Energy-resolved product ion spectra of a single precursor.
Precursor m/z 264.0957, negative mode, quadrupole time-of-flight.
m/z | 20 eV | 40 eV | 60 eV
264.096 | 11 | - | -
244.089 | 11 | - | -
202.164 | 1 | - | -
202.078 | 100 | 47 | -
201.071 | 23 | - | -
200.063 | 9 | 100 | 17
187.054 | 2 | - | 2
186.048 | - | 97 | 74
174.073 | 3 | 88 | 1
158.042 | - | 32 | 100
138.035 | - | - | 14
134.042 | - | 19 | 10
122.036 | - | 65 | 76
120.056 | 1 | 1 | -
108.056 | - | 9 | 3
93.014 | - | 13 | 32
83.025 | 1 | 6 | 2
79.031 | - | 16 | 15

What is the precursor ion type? [M-H]-
Annotate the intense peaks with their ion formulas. 244.089 C13H11FN3O-; 202.078 C11H9FN3-; 200.063 C11H7FN3-; 186.048 C10H5FN3-; 174.073 C11H9FN-; 122.036 C5H4N3O-; 93.014 C6H2F-; 79.031 C4H3N2-
Predicted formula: C13H13F2N3O
SMILES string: CC(=O)Nc1c(C)cnn1Cc1cc(F)ccc1F
